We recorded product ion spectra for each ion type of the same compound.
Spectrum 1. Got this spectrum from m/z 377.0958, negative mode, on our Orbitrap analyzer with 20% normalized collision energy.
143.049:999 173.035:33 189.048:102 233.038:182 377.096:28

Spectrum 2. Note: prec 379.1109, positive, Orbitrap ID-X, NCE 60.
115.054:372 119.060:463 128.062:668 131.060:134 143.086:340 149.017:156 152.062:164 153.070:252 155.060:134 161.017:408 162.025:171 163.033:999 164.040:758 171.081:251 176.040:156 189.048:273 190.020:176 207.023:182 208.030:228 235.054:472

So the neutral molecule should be 378.1031 from 377.0958 as [M-H]-; 378.1036 from 379.1109 as [M+H]+.
Formula	C21H18N2O3S
Fragments	from the [M+H]+ precursor, 235.054 C11H11N2O2S+; 164.040 C8H8N2S+; 163.033 C8H7N2S+; 128.062 C10H8+; 119.060 C7H7N2+
Smiles	O=C(O)Cn1c(SCCOc2cccc3ccccc23)nc2ccccc21
